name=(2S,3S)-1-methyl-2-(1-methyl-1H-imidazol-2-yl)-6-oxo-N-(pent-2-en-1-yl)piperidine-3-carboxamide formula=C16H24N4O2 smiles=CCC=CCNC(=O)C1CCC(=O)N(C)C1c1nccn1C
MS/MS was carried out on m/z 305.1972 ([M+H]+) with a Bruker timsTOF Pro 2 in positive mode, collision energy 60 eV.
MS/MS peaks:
(83.0610,254) "C4H7N2+"|(95.0609,361) "C5H7N2+"|(112.0762,275) "C6H10NO+"|(119.0608,202) "C7H7N2+"|(120.0684,299) "C7H8N2+"|(121.0766,1000) "C7H9N2+"|(133.0765,877) "C8H9N2+"|(135.0925,627) "C8H11N2+"
CCS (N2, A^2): 177.4
